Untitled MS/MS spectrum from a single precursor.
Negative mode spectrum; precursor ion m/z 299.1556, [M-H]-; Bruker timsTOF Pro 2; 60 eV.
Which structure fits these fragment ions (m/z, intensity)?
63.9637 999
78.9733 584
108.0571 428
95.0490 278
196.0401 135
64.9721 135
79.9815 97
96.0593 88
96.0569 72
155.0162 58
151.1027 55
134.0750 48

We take [M-H]-, so the intact neutral weighs 299.1556 + 1.0073 = 300.1629 Da.
10 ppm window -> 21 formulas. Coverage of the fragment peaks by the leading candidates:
C10H25FN4O3S -0.9 ppm, 67%
C13H24N4O2S +2.9 ppm, 95%
C16H26FO2P -8.6 ppm, 54%
C14H25N2O3P +8.7 ppm, 54%
Looks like C13H24N4O2S is the answer: fragments fit, +2.9 ppm, RDBE 4.
Which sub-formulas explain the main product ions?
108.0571 C5H6N3-, loss of C8H17NO2S
96.0569 C4H6N3-, loss of C9H17NO2S
79.9815 H2NO2S-, loss of C13H21N3
78.9733 HNO2S-, loss of C13H22N3
64.9721 HO2S-, loss of C13H22N4
63.9637 O2S-, loss of C13H23N4
Fragment-to-structure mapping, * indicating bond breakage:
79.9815 *NS(*)(=O)=O
78.9733 *NS(*)(=O)=O
Match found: C13H24N4O2S / CCC(CC)CS(=O)(=O)NC1CCc2nnc(C)n2C1
